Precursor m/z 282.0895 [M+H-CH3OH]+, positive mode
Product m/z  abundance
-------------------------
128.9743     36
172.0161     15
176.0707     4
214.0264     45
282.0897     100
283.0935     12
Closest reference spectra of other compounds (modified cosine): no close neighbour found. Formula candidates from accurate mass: C15H20ClNO4 (+1.1 ppm), C9H12F5N7 (+3.2 ppm), C21H15NO2 (-5.9 ppm), C14H17F2N3OS (+7.7 ppm), C13H19ClF3NO2 (+8.9 ppm); 46 CHNOPSFCl formulas within 10 ppm. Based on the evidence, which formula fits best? C15H20ClNO4. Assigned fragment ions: 214.0264 C9H9ClNO3+; 176.0707 C10H10NO2+; 172.0161 C7H7ClNO2+; 128.9743 C5H2ClO2+. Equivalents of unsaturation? 6. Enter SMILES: COC1CCCC1C1COCCN1C(=O)c1ccoc1Cl. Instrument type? Bruker timsTOF Pro 2. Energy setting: 20 eV. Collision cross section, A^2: 164.7.
